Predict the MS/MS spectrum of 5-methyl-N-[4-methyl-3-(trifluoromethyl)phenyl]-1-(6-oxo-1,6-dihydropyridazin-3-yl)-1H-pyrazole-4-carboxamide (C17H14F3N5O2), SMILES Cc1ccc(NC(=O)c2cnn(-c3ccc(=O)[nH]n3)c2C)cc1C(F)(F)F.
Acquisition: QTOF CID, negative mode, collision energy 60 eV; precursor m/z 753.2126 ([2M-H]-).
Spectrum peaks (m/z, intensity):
m/z 376.1023 intensiteit 100 = C17H13F3N5O2-
m/z 201.0418 intensiteit 14 = C9H5N4O2-
m/z 175.0619 intensiteit 26 = C8H7N4O-
m/z 173.0352 intensiteit 4
m/z 133.0520 intensiteit 3 = C6H5N4-
m/z 110.0359 intensiteit 4
